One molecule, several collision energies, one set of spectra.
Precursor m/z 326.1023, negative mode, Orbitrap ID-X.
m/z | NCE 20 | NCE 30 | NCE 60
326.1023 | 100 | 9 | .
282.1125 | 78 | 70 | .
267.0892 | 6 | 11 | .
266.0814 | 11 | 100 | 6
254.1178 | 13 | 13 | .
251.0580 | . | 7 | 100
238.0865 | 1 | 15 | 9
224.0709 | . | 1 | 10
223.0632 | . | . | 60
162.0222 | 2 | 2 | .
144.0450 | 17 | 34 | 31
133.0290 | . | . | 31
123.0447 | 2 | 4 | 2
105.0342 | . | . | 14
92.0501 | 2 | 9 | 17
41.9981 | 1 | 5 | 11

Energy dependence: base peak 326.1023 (C18H16NO5-) at low CE -> 251.0580 (C15H9NO3-) at high CE.
{"adduct": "[M-H]-", "formula": "C18H17NO5", "class": "Phenylpropanoids and polyketides > Cinnamic acids and derivatives > Cinnamic acid amides", "smiles": "COc1ccc(C=CC(=O)Nc2ccccc2C(=O)O)cc1OC", "name": "tranilast"}
